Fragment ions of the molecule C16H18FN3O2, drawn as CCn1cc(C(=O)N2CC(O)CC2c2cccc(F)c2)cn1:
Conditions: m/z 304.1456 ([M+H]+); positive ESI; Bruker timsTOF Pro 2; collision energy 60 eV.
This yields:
217.0875 37
184.0604 47
123.0556 59 C6H7N2O+
122.0737 49
95.0244 999 C4H3N2O+
81.0444 35 C4H5N2+
68.0129 55 C3H2NO+
